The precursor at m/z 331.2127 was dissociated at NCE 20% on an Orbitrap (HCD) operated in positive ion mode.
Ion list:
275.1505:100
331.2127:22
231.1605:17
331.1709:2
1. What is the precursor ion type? [M+H]+
2. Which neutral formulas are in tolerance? C18H26N4O2 (-0.5 ppm), C15H30ClF3N2 (+1.4 ppm), C11H26N10S (-2.5 ppm), C11H23FN10O (+4.2 ppm); 12 CHNOPSFCl formulas within 5 ppm
3. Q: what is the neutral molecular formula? C18H26N4O2
4. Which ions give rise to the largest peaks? 275.1505 C14H19N4O2+, 231.1605 C13H19N4+
5. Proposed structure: CC(C)(C)OC(=O)N1CC2CN(c3cc4c(nn3)CCC4)CC2C1
